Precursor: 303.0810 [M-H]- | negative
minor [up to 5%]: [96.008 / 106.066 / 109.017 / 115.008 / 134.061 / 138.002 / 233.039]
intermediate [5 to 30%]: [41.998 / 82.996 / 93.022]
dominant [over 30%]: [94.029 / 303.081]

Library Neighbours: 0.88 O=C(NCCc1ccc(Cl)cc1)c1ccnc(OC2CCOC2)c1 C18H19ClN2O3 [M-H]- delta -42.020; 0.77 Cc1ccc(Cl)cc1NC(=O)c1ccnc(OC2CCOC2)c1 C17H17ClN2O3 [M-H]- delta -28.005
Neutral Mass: 304.0882
Formula: C15H16N2O3S
Diagnostic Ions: 41.998 = cyanate
Smiles: O=C(NCc1cccs1)c1ccnc(OC2CCOC2)c1
Instrument: Orbitrap ID-X
Collision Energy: NCE 20/45/60 merged
